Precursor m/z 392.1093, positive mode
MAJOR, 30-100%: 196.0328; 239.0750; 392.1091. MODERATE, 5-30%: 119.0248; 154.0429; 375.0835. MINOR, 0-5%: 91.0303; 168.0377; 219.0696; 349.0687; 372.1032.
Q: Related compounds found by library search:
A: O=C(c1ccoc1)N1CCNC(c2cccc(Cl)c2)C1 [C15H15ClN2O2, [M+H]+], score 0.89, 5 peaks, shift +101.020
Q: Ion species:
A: [M+H]+
Q: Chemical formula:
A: C18H16ClF2N5O
Q: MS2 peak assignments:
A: 375.0835 C18H14ClF2N4O+, 349.0687 C16H12ClF2N4O+, 168.0377 C7H4F2N3+
Q: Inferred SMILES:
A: O=C(c1ccc2nnc(C(F)F)n2c1)N1CCNC(c2ccccc2Cl)C1
Q: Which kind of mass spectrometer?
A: Bruker timsTOF Pro 2
Q: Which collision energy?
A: stepped 20/40/60 eV
Q: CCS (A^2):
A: 194.9
